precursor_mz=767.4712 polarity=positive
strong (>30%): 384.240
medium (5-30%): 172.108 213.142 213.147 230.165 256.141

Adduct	[2M+H]+
Neutral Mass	383.2321
Formula	C21H29N5O2
Smiles	CC(=O)N1CC(CNC(=O)NC(c2nc3ccccc3[nH]2)C2CCCCC2)C1
Instrument	Bruker timsTOF Pro 2
Collision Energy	20/40/60 eV combined
Ccs	264.9
